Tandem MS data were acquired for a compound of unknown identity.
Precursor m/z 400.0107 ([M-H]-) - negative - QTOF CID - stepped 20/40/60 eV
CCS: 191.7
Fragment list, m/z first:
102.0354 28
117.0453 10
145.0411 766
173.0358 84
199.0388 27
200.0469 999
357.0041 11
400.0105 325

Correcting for [M-H]-, the parent compound comes out at 400.0107 + 1.0073 = 401.0180 Da.
The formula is C18H13BrFN3O2 (+1.1 ppm, RDBE 13).
Proposed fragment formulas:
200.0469 C10H6N3O2-, loss of C8H6BrF
173.0358 C9H5N2O2-, loss of C9H7BrFN
145.0411 C8H5N2O-, loss of C10H7BrFNO
Which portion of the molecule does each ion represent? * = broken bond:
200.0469 *C(*)NC(=O)c1n[nH]c(=O)c2ccccc12
173.0358 *C(=O)c1n[nH]c(=O)c2ccccc12
145.0411 *c1n[nH]c(=O)c2ccccc12
Record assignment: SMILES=O=C(NC1CC1c1ccc(Br)c(F)c1)c1n[nH]c(=O)c2ccccc12; formula=C18H13BrFN3O2
